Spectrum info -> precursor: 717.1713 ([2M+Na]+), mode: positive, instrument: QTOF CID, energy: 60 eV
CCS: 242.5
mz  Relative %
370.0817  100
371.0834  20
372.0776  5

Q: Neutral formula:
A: C14H16F3N3O2S
Q: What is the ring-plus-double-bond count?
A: 7
